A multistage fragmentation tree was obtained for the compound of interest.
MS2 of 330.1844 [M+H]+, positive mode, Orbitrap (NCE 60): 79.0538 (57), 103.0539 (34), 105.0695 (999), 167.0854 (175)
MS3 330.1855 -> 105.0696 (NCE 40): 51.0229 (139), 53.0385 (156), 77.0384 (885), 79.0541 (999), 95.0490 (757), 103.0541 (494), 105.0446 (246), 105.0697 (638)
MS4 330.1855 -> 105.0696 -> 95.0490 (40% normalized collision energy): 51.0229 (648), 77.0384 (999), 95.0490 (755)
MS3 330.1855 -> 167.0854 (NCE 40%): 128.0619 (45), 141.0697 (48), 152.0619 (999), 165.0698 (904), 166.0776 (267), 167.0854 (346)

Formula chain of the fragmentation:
C23H24NO+ -(C15H15NO)-> C8H9+
C23H24NO+ -(C10H13NO)-> C13H11+
1. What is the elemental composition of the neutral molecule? C23H23NO
2. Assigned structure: Cc1ccc(CNC(=O)CC(c2ccccc2)c2ccccc2)cc1
